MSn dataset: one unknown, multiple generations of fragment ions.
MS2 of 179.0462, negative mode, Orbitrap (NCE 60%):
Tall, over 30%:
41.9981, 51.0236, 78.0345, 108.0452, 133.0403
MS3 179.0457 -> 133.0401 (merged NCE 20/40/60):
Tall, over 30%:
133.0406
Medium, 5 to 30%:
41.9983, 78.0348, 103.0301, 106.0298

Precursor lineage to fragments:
C8H7N2O3- -(CH2O2)-> C7H5N2O-
adduct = [M-H]-
formula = C8H8N2O3
class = Organic acids and derivatives > Carboxylic acids and derivatives > Amino acids, peptides, and analogues
smiles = C(=O)(NCC(=O)O)c1cccnc1
name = Nicotinuric acid
